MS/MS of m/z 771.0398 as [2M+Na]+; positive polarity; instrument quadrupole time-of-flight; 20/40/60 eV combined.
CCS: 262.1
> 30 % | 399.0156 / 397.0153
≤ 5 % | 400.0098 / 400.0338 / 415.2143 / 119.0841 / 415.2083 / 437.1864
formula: C17H15BrN2O3
precursor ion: C34H30Br2N4NaO6+
smiles: COC(=O)c1ccc(C(=O)NC2(c3ccc(Br)cc3)CC2)nc1
